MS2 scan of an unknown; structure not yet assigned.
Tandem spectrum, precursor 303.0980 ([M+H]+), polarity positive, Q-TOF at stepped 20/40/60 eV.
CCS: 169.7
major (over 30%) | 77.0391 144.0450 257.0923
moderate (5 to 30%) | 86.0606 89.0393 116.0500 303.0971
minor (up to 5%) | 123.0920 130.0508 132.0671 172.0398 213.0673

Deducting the [M+H]+ adduct from the precursor gives 303.0980 - 1.0073 = 302.0907 Da.
We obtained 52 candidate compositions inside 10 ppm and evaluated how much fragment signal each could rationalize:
C15H14N2O5 +1.5 ppm, 100%
C13H16F2N2O2S +2.2 ppm, 97%
C8H12ClFN10 -3.9 ppm, 98%
C9H15N6O4P +4.9 ppm, 100%
C13H11FN6O2 -6.7 ppm, 100%
Tie-break: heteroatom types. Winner C15H14N2O5 (+1.5 ppm, RDBE 10); runner-up C9H15N6O4P needs more element kinds.
Going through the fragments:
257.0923 C14H13N2O3+, loss of formic acid (or H2O + CO) (CH2O2)
144.0450 C9H6NO+, loss of C6H9NO4
116.0500 C8H6N+, loss of C7H9NO5
86.0606 C4H8NO+, loss of C11H7NO4
77.0391 C6H5+, loss of C9H10N2O5; phenyl
Fragment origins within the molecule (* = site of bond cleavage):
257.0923 *C1CN(C(=O)c2cc(-c3ccccc3)no2)CCO1
144.0450 *c1cc(-c2ccccc2)no1
86.0606 *C1CN(*)CCO1
77.0391 *c1ccccc1
Assigned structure O=C(O)C1CN(C(=O)c2cc(-c3ccccc3)no2)CCO1; molecular formula C15H14N2O5.
